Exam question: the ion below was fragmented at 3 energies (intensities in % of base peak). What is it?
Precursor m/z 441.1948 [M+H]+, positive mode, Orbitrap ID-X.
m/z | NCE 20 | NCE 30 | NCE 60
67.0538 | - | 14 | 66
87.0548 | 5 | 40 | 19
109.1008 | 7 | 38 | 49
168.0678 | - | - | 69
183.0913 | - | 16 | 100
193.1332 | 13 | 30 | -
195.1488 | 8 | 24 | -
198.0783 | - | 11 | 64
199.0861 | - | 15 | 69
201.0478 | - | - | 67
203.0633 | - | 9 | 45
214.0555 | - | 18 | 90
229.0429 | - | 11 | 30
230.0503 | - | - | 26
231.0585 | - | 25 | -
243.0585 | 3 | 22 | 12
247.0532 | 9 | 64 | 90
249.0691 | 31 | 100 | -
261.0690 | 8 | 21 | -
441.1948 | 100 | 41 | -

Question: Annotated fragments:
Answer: 261.0690 C13H13N2O2S+, 249.0691 C12H13N2O2S+, 247.0532 C12H11N2O2S+, 243.0585 C13H11N2OS+, 231.0585 C12H11N2OS+, 230.0503 C12H10N2OS+, 229.0429 C12H9N2OS+, 214.0555 C12H10N2S+
Question: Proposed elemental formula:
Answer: C23H28N4O3S
Question: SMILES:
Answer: Cc1ccc(N2CN(CC(=O)NCCC3=CCCCC3)S(=O)(=O)c3cccnc32)cc1
